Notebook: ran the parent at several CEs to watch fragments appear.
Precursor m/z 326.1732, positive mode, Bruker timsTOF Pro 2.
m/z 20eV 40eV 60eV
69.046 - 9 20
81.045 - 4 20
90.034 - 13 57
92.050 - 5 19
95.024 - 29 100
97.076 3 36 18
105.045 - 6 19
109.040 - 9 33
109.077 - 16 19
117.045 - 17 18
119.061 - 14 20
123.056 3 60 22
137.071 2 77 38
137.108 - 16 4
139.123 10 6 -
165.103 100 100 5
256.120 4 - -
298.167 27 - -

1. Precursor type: [M+H]+
2. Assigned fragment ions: 165.103 C9H13N2O+, 139.123 C8H15N2+, 137.108 C8H13N2+, 137.071 C7H9N2O+, 123.056 C6H7N2O+, 119.061 C7H7N2+, 117.045 C7H5N2+, 109.077 C6H9N2+
3. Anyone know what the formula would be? C16H19N7O
4. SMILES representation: CCn1cc(C(=O)Nc2cccc(-n3cnnn3)c2)c(C(C)C)n1
